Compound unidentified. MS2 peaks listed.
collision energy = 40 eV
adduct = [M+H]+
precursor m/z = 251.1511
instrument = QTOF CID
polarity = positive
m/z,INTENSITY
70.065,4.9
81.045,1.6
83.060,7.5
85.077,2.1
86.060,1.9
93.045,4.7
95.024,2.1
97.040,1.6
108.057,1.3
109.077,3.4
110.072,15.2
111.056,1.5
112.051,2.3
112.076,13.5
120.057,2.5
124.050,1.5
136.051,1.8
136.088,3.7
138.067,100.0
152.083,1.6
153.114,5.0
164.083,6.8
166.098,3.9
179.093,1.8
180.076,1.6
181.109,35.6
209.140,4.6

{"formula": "C12H18N4O2", "smiles": "CCOc1cncc(N2CCN(C(C)=O)CC2)n1"}
